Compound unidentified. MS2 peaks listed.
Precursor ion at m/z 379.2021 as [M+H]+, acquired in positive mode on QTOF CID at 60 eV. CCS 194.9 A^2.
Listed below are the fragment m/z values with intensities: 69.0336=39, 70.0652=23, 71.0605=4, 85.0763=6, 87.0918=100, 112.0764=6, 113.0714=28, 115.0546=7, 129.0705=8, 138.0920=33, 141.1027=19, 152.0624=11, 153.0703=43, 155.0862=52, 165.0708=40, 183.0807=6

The [M+H]+ assignment implies a neutral mass of 379.2021 - 1.0073 = 378.1948 Da.
Formula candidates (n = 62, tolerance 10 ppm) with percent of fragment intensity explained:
C16H26N8OS -0.5 ppm, 100%
C23H26N2O3 +1.3 ppm, 100%
C17H27N6O2P +4.0 ppm, 100%
C16H23FN8O2 +5.3 ppm, 100%
Fragment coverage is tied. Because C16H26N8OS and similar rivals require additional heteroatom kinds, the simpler C23H26N2O3 is chosen (+1.3 ppm; RDBE 12).
Fragment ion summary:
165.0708 C13H9+, loss of C10H18N2O3
155.0862 C12H11+, loss of C11H16N2O3
153.0703 C12H9+, loss of C11H18N2O3
87.0918 C4H11N2+, loss of C19H16O3
69.0336 C4H5O+, loss of C19H22N2O2
Fragment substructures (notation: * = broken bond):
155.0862 *c1ccccc1-c1ccccc1
153.0703 *c1ccccc1-c1ccccc1
87.0918 *N1CCN(*)CC1
69.0336 *C(=O)C1CC1
Which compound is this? 3-{[1,1'-biphenyl]-2-yloxy}-1-(4-cyclopropanecarbonylpiperazin-1-yl)propan-1-one, C23H26N2O3, SMILES O=C(CCOc1ccccc1-c1ccccc1)N1CCN(C(=O)C2CC2)CC1.
